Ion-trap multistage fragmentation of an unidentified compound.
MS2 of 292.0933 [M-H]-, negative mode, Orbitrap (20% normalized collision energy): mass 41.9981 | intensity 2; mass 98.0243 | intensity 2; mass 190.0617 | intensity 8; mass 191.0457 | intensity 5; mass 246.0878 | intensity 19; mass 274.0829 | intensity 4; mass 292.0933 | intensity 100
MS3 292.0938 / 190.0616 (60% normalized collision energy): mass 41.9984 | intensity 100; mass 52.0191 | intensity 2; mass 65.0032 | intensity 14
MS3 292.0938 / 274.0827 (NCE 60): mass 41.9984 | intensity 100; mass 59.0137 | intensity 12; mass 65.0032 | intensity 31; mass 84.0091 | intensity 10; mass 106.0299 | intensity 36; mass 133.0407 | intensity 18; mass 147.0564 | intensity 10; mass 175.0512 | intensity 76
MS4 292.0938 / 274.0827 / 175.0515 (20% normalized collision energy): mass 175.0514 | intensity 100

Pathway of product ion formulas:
C13H14N3O5-, minus C4H6O3 gives C9H8N3O2-
C13H14N3O5-, minus H2O gives C13H12N3O4-, minus C4H5NO2 gives C9H7N2O2-
Formula	C13H15N3O5
Smiles	Cc1cc(C(=O)NCC(C)(O)C(=O)O)c2c(C)noc2n1
